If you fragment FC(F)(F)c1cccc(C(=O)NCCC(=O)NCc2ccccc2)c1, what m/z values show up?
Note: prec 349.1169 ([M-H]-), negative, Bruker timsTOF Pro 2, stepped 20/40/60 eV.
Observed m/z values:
m/z & Relative (%) \\
104.051 & 2 \\
145.027 & 4 \\
148.077 & 12 \\
160.077 & 9 \\
188.033 & 95 \\
349.117 & 100 \\
